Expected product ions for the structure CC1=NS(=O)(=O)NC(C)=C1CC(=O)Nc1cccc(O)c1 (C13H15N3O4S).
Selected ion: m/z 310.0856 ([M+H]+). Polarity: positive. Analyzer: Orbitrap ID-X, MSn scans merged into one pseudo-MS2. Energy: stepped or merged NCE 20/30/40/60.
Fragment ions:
42.034 39
65.038 41
68.049 25
82.065 54
109.076 100
110.060 78
173.038 100
189.102 53
